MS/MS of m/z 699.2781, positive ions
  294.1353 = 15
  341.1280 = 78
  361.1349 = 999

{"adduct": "[2M+Na]+", "neutral_mass": "338.1442", "formula": "C17H20F2N2O3", "instrument": "Bruker timsTOF Pro 2", "collision_energy": "60 eV", "ccs": "250.3"}
